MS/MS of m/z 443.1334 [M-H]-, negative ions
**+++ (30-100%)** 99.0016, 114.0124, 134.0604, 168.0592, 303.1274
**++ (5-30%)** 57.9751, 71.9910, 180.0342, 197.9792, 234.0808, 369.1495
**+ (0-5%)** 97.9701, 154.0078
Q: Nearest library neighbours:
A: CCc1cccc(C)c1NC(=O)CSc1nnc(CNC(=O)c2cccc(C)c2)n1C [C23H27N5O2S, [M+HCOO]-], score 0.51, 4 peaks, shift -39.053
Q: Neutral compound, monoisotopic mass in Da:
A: 444.1402
Q: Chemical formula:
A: C20H24N6O2S2
Q: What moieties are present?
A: amide, thioether, benzene ring, thiazole
Q: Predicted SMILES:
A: Cc1cccc(C(=O)NC(c2nnc(SCC(=O)Nc3nccs3)n2C)C(C)C)c1
Q: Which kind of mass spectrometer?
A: Orbitrap ID-X
Q: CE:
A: NCE 45%
